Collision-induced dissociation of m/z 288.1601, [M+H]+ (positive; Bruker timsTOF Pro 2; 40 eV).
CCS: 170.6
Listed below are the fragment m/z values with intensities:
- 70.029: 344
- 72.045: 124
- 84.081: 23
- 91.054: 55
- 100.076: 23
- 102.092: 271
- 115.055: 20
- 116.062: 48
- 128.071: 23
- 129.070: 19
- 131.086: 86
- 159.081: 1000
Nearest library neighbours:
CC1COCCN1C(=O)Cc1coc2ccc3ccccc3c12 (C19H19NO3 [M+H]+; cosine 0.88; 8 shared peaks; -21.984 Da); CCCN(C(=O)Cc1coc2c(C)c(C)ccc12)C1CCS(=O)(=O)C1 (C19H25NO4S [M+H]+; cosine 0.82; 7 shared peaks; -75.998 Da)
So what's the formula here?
C17H21NO3
Peaks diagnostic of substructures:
100.076 = methylene-morpholinium
Structure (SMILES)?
CC1COCCN1C(=O)Cc1coc2c(C)c(C)ccc12
